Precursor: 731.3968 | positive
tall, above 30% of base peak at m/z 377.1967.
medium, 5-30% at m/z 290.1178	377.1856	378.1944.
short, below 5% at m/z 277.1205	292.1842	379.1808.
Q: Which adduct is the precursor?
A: [2M+Na]+
Q: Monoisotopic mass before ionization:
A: 354.2056
Q: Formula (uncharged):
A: C20H26N4O2
Q: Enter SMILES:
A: CN(C)C(=O)CC1(O)CCCN(Cc2ccc(-c3ccccn3)nc2)C1
Q: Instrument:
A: Bruker timsTOF Pro 2
Q: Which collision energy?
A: 20/40/60 eV combined
